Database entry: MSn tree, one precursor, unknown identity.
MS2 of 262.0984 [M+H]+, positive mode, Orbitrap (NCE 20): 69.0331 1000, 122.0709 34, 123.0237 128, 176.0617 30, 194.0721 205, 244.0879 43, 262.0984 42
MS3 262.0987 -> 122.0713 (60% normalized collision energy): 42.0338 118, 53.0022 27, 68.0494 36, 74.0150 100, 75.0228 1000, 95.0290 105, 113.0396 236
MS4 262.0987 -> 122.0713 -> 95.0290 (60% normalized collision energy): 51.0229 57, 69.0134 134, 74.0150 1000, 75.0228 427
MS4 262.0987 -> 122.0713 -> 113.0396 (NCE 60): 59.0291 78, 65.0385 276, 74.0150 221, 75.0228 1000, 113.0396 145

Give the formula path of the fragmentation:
C13H13FN3O2+ -(C7H5FO2)-> C6H8N3+
{"formula": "C13H12FN3O2", "smiles": "O=C(NCc1noc(-c2ccc(F)cc2)n1)C1CC1"}
